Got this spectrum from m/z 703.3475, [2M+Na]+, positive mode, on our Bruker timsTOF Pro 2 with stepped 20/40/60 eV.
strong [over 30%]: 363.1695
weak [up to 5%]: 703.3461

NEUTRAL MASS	340.1787
FORMULA	C20H24N2O3
RDBE	10
